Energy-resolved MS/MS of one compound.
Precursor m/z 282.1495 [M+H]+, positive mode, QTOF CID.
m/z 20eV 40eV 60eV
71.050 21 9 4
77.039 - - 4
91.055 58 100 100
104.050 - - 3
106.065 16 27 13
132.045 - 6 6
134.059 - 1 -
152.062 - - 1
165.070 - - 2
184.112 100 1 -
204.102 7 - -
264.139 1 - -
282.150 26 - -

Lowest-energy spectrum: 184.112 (C13H14N+) on top. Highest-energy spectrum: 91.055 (C7H7+) on top.
1. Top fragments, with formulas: 184.112 C13H14N+, 106.065 C7H8N+, 91.055 C7H7+, 71.050 C4H7O+
2. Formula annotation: C18H19NO2
3. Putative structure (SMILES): O=C(Nc1ccccc1Cc1ccccc1)C1CCCO1
